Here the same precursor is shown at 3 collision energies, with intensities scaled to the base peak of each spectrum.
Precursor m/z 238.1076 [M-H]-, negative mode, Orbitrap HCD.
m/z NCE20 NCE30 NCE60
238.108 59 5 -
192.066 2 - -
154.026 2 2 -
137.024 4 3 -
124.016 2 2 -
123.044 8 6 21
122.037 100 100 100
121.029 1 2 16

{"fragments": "123.044 C7H7O2-, 122.037 C7H6O2-, 121.029 C7H5O2-", "formula": "C12H17NO4", "class": "Benzene and substituted derivatives / Phenethylamines", "name": "Methyldopate", "smiles": "O(CC)C(=O)C(C)(N)Cc1ccc(O)c(O)c1"}
